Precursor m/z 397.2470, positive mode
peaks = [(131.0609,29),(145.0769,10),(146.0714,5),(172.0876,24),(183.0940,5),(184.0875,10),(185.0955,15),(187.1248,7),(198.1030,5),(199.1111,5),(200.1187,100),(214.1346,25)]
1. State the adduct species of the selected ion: [M+H]+
2. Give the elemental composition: C20H28N8O
3. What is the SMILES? CN1CC(c2ccnc(N3CCCC3)n2)C2(C1)CN(C(=O)CCn1cncn1)C2
4. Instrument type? Bruker timsTOF Pro 2
5. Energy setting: 60 eV
6. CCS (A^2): 194.5
